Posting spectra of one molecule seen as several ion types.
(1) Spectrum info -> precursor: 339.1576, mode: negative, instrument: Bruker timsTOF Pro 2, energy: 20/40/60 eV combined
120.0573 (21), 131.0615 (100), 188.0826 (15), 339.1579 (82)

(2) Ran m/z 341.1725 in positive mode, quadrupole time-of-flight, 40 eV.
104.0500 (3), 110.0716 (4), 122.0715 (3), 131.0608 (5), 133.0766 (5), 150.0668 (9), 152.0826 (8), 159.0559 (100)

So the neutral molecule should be 340.1649 from 339.1576 as [M-H]-, 340.1652 from 341.1725 as [M+H]+.
Deduce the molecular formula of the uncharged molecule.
C17H20N6O2
Q: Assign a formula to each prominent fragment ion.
from the [M+H]+ precursor, 159.0559 C9H7N2O+, 152.0826 C7H10N3O+, 150.0668 C7H8N3O+, 133.0766 C8H9N2+, 131.0608 C8H7N2+
Which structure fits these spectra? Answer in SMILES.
c12ccc(C)cn1c(C(=O)N(C)CC1OCCC1c1ncn[nH]1)cn2
